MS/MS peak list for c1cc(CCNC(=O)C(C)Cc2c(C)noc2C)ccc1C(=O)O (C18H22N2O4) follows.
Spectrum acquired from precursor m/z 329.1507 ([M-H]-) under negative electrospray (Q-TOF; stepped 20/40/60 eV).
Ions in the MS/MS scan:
TALL [>30%]: 329.151 [C18H21N2O4-] 285.161 [C17H21N2O2-]
MEDIUM [5-30%]: 181.098 [C9H13N2O2-] 97.066 [C6H9O-] 91.056 [C7H7-] 135.044 [C8H7O2-]
SHORT [<5%]: 138.091 [C8H12NO-] 72.045 [C3H6NO-]
CCS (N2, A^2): 184.2
